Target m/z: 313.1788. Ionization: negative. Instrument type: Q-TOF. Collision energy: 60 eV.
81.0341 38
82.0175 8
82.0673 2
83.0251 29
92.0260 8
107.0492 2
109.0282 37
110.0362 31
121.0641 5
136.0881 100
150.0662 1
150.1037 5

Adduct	[M-H-H2O]-
Candidate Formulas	C18H27F3O2 (+1.0 ppm), C16H24N6O2 (+1.7 ppm), C13H28N6O2S (-8.4 ppm), C11H22F2N10 (-9.2 ppm), C17H29FO5 (-9.8 ppm); 28 CHNOPSFCl formulas within 10 ppm
Formula	C16H24N6O2
Rdbe	8
Groups	amide, tertiary amine, morpholine, imidazole, pyrazole
Smiles	CCN1CCOC(CNC(=O)Cn2cccn2)C1c1nccn1C
